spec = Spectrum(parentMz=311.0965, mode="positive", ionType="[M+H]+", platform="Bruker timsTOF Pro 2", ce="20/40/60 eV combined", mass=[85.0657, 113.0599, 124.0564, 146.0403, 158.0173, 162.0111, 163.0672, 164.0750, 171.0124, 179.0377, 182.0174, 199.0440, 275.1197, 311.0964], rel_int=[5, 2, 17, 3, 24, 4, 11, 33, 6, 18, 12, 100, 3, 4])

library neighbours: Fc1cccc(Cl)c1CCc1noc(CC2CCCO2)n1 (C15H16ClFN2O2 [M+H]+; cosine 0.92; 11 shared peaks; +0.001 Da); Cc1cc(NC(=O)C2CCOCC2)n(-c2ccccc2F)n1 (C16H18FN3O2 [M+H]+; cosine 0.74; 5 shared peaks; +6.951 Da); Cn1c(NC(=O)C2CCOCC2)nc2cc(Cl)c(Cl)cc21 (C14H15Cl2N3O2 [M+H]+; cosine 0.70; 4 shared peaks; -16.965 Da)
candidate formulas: C13H15FN4O2S (-2.4 ppm), C15H16ClFN2O2 (+2.5 ppm), C18H15ClN2O (+6.2 ppm), C7H17F3N4O4S (-9.8 ppm); 59 CHNOPSFCl formulas within 10 ppm
formula: C15H16ClFN2O2
fragments: 199.0440 C9H9ClFN2+, 164.0750 C9H9FN2+, 163.0672 C9H8FN2+
rdbe: 8
groups: benzene ring, aryl fluoride, aryl chloride
smiles: Fc1cccc(Cl)c1CCc1noc(C2CCCOC2)n1
